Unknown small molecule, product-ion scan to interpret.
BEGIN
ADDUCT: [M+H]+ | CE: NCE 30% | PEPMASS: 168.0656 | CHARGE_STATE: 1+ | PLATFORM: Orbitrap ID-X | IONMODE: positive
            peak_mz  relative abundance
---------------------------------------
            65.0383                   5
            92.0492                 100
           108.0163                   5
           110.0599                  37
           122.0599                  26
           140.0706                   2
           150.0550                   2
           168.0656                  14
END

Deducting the [M+H]+ adduct from the precursor gives 168.0656 - 1.0073 = 167.0583 Da.
Q: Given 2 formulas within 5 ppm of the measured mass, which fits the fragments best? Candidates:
C8H9NO3 +0.5 ppm, 97%
C6H11F2NS +1.8 ppm, 0%
Evidence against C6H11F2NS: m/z 110.0599 is matched only by C6H8NO+ from C8H9NO3.
Consensus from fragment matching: C8H9NO3 (+0.5 ppm error, RDBE 5).
So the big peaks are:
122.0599 C7H8NO+, loss of formic acid (or H2O + CO) (CH2O2)
110.0599 C6H8NO+, loss of C2H2O2
92.0492 C6H6N+, loss of C2H4O3
Structural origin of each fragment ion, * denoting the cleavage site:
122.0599 *c1ncc(C)cc1OC
92.0492 *c1cc(C)cnc1*
These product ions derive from COc1cc(C)cnc1C(=O)O, molecular formula C8H9NO3.
